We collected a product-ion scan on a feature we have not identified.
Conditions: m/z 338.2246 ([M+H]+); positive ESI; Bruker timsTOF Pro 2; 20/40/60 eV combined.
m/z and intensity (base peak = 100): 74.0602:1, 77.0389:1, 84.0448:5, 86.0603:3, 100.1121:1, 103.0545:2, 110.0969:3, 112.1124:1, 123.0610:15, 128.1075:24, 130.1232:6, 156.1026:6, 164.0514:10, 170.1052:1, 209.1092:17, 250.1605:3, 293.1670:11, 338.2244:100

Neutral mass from [M+H]+: 338.2246 - 1.0073 = 337.2173 Da.
Mass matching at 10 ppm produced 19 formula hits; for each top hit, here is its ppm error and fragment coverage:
C19H32NO2P +0.8 ppm, 58%
C18H28FN3O2 +2.3 ppm, 98%
C13H31N5O3S +7.6 ppm, 64%
Alternative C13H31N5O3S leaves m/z 123.0610 unexplained; C18H28FN3O2 annotates it as C8H8F+.
Looks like C18H28FN3O2 is the answer: fragments fit, +2.3 ppm, RDBE 6.
Main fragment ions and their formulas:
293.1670 C16H22FN2O2+, loss of dimethylamine or ethylamine (C2H7N)
209.1092 C11H14FN2O+, loss of C7H15NO
164.0514 C9H7FNO+, loss of C9H22N2O
156.1026 C8H14NO2+, loss of C10H15FN2
130.1232 C7H16NO+, loss of C11H13FN2O
128.1075 C7H14NO+, loss of C11H15FN2O
123.0610 C8H8F+, loss of C10H21N3O2
84.0448 C4H6NO+, loss of C14H23FN2O
Parts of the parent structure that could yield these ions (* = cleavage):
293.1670 *Cc1cc(CNC(=O)N2CC(C)OC(CC)C2)ccc1F
209.1092 *C(=O)NCc1ccc(F)c(CN(C)C)c1
164.0514 *Cc1cc(CNC(*)=O)ccc1F
156.1026 *C(=O)N1CC(C)OC(CC)C1
With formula C18H28FN3O2, the structure that explains the spectrum is CCC1CN(C(=O)NCc2ccc(F)c(CN(C)C)c2)CC(C)O1.
Alternative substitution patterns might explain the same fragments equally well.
